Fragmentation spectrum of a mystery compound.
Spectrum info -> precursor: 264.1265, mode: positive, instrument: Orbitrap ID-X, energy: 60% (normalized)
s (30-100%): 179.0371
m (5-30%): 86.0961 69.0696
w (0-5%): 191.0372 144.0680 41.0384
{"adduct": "[M+H]+", "formula": "C14H18ClN3", "smiles": "CC(CCCN)Nc1ccnc2cc(Cl)ccc12", "name": "Didesethyl Chloroquine"}
